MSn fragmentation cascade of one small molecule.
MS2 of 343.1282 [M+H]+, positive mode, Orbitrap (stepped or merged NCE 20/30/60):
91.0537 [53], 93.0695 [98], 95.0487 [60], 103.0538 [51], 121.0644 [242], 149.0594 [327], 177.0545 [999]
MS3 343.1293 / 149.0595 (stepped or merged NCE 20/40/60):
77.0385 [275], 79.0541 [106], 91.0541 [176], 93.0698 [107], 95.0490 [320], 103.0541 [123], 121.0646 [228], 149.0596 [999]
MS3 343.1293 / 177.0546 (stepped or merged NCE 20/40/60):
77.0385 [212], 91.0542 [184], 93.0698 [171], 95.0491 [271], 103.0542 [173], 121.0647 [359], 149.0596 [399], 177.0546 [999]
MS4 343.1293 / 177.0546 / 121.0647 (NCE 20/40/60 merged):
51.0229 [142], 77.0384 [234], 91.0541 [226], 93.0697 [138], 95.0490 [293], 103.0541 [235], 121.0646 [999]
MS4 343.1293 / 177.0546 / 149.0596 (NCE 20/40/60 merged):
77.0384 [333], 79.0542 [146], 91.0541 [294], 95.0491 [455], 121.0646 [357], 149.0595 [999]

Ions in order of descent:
C18H19N2O5+, minus C9H10N2O3 gives C9H9O2+
C18H19N2O5+, minus C8H10N2O2 gives C10H9O3+, minus C2O2 gives C8H9O+
C18H19N2O5+, minus C8H10N2O2 gives C10H9O3+, minus CO gives C9H9O2+
- Give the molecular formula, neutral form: C18H18N2O5
- Candidate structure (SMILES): O=C(NC(C(=O)O)c1ccc2c(c1)CCO2)c1noc2c1CCCC2
